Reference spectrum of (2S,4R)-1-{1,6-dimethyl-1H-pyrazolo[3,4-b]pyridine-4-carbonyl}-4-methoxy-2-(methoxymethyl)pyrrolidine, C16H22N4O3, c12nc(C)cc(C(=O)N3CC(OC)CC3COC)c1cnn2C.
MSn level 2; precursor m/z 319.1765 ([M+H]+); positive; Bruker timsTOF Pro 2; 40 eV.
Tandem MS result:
105.045; 162 | 146.072; 999 | 148.087; 265 | 174.067; 460 | 227.129; 90 | 259.156; 104 | 287.151; 85 | 319.176; 101
